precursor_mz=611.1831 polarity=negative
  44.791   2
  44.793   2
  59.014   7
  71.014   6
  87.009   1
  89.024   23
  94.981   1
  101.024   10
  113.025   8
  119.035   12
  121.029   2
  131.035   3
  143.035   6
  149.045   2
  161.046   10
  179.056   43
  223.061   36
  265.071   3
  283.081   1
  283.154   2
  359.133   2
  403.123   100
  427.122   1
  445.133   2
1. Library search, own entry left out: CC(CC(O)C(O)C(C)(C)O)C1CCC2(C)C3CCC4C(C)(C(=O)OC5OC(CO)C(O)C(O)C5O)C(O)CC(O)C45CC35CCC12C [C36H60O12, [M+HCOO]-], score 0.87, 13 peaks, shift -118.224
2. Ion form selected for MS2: [M+HCOO]-
3. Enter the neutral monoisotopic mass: 566.1847
4. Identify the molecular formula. C23H34O16
5. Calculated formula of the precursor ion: C24H35O18-
6. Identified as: Methyl glucooleoside
7. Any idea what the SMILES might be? CC=C1C(OC2OC(CO)C(O)C(O)C2O)OC=C(C(=O)OC)C1CC(=O)OC1OC(CO)C(O)C(O)C1O
8. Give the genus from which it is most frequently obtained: Syringa
9. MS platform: Orbitrap ID-X
10. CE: NCE 20%
